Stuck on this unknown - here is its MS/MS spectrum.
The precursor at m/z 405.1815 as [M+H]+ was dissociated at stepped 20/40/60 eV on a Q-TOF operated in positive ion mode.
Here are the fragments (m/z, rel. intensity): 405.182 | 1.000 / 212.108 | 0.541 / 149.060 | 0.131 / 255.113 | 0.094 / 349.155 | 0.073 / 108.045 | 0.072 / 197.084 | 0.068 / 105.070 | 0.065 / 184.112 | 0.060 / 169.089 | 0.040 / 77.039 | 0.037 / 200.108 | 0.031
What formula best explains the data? C24H24N2O4
SMILES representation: O(c1ccc(CNC(=O)Cc2ccc3c(c2)OCCO3)cn1)c1cc(C)ccc1C
